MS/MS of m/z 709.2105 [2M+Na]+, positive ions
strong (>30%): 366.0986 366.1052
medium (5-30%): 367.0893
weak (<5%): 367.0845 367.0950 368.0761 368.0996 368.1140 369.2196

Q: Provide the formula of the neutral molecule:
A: C16H17N5O2S
Q: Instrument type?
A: Bruker timsTOF Pro 2
Q: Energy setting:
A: 40 eV
Q: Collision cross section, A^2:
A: 244.1
